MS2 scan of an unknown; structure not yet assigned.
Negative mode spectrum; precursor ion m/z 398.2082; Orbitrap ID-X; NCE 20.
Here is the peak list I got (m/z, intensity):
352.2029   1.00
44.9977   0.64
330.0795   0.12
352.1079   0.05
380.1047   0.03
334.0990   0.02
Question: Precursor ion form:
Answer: [M+HCOO]-
Question: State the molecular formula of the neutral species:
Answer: C21H27N3O2
Question: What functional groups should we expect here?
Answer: amide; methoxy; aniline nitrogen; benzene ring; pyrrolidine
Question: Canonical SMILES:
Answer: COc1ccccc1N1CCC(CNC(=O)c2cc3c([nH]2)CCCC3)C1
